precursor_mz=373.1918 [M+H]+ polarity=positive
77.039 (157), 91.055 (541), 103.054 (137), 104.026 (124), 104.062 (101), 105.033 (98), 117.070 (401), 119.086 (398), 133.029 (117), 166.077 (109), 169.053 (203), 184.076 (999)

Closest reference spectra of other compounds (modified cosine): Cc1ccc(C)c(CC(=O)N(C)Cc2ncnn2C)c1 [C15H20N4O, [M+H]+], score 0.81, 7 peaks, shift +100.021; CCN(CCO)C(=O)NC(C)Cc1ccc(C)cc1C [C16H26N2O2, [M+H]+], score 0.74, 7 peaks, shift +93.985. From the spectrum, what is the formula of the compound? C24H24N2O2. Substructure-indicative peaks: 105.033 = benzoyl, 91.055 = benzyl/tropylium, 77.039 = phenyl. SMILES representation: c1cccc(CCNC(=O)c2cccc(C(=O)N(C)c3ccccc3)c2)c1C. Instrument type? Bruker timsTOF Pro 2. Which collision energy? 60 eV. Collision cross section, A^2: 192.1.
